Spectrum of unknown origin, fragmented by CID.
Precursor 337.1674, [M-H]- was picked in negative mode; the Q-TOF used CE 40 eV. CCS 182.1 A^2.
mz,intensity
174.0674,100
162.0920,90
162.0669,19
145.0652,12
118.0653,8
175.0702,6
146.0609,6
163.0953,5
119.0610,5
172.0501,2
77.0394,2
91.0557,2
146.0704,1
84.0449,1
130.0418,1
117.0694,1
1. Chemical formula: C19H22N4O2
2. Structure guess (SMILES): c12cc(=O)[nH]n1c(C)c(CNC(=O)C(C)Cc1ccccc1)c(C)n2
